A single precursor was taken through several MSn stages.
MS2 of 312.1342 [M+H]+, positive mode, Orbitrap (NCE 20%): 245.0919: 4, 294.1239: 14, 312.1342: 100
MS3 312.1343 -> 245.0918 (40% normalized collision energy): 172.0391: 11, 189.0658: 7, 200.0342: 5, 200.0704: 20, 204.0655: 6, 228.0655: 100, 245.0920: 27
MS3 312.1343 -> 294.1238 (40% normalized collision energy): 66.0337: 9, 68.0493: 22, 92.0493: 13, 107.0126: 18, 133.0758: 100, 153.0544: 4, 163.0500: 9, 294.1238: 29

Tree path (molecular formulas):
C17H18N3O3+ -(H2O)-> C17H16N3O2+
FORMULA	C17H17N3O3
SMILES	Cc1cc(C(=O)Nc2ccc3c(c2)OCCO3)nc(C2CC2)n1
